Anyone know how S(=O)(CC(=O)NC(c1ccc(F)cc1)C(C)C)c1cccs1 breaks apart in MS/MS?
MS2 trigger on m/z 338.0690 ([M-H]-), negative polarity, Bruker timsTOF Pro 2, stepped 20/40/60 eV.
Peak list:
60.976 24 CHOS-
82.996 100 C4H3S-
92.980 4
126.968 56 C5H3S2-
144.978 18 C5H5OS2-
338.069 4 C16H17FNO2S2-
